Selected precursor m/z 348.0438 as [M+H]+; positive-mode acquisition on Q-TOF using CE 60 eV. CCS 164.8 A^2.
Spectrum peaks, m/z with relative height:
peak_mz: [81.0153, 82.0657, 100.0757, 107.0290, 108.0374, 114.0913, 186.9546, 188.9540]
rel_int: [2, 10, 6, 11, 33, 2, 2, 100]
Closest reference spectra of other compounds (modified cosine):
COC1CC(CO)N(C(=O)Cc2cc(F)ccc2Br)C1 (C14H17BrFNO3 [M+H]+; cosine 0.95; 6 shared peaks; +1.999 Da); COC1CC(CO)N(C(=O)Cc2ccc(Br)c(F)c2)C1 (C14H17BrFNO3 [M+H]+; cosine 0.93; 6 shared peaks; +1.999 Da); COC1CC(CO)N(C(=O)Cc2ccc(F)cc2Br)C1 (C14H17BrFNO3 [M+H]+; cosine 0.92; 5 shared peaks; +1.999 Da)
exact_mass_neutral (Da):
347.0382
Which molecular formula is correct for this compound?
C14H14BrN5O
What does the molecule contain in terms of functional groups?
amide, pyrazole, aryl bromide, alkyne
Annotated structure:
C#CC(C)(CC)NC(=O)c1ccc(-n2cc(Br)cn2)nn1
